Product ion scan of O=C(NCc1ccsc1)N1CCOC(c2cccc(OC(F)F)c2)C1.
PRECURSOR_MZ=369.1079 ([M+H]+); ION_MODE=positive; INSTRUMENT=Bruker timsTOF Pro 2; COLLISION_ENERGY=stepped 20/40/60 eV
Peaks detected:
91.055[0.07] 97.011[0.31] 117.063[0.08] 118.066[0.06] 145.070[0.07] 162.093[0.08] 190.087[0.10] 212.089[0.06] 230.100[1.00] 256.078[0.12] 329.095[0.09] 369.108[0.42]
Ion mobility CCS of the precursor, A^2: 180.0
